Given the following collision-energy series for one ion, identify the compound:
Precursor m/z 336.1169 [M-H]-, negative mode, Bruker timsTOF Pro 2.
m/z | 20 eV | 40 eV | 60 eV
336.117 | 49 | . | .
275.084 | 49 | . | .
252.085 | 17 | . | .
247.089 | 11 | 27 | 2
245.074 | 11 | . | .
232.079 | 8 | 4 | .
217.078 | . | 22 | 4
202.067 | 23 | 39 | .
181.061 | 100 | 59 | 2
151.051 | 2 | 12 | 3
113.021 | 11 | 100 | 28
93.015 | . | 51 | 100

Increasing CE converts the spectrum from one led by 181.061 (C8H9N2O3-) to one led by 93.015 (C6H2F-).
1. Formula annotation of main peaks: 275.084 C14H12FN2O3-, 252.085 C13H12F2NO2-, 202.067 C12H9FNO-, 181.061 C8H9N2O3-, 151.051 C7H7N2O2-, 113.021 C6H3F2-, 93.015 C6H2F-
2. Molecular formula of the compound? C16H17F2N3O3
3. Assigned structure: Cc1noc(C(NC(=O)c2cc(F)ccc2F)C2CCOCC2)n1
